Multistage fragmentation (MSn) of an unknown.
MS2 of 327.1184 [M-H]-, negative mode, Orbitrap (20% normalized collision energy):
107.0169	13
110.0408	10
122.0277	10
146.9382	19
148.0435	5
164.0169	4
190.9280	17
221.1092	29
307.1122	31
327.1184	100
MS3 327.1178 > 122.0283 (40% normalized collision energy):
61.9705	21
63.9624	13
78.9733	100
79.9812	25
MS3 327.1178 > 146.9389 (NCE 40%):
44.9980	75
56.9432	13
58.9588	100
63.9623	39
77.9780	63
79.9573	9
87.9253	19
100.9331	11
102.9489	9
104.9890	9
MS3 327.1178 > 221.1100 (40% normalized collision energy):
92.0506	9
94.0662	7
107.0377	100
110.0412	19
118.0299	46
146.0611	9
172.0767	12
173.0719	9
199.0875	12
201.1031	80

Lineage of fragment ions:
C15H20FN2O3S- -(C12H12FNO)-> C3H8NO2S-
C15H20FN2O3S- -(C3H6O2S)-> C12H14FN2O-
{"formula": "C15H21FN2O3S", "smiles": "CCCS(=O)(=O)N1CCC(C(=O)Nc2ccccc2F)CC1"}
